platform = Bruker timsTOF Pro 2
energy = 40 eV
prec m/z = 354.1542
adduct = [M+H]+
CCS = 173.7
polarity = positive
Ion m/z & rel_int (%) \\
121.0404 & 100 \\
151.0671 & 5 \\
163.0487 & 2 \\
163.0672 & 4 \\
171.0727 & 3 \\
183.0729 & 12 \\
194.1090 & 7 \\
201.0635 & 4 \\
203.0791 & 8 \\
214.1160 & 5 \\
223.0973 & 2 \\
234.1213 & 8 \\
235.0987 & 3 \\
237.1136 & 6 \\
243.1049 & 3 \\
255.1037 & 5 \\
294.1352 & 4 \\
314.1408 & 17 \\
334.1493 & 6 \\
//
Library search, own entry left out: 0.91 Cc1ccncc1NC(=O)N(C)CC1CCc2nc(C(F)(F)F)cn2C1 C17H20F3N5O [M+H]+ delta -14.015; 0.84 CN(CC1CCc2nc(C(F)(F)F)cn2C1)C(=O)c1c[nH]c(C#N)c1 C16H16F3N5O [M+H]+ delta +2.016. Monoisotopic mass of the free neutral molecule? 353.1463. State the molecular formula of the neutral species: C16H18F3N5O. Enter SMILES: CN(CC1CCc2nc(C(F)(F)F)cn2C1)C(=O)Nc1cccnc1.
